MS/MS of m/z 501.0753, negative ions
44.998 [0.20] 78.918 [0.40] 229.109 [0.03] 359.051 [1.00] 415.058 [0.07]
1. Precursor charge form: [M+HCOO]-
2. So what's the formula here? C19H20BrF3N4O
3. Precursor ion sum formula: C20H21BrF3N4O3-
4. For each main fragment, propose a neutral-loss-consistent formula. 415.058 C19H17BrFN4O-, 359.051 C16H16BrN4O-, 78.918 Br-
5. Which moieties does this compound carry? amide, benzene ring, piperidine, pyrazole, trifluoromethyl, aryl bromide
6. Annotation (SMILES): O=C(c1cc2n(n1)C(C(F)(F)F)CC(c1ccc(Br)cc1)N2)N1CCCCC1
7. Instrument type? Orbitrap ID-X
8. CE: NCE 60%
